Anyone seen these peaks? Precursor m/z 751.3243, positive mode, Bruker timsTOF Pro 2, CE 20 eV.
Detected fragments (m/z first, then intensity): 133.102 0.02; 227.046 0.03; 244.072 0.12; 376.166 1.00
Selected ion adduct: [2M+H]+
Monoisotopic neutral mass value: 375.1583
Predicted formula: C22H21N3O3
SMILES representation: Cc1ccc(C)c(C(C)NC(=O)Cn2cnc3c(oc4ccccc43)c2=O)c1
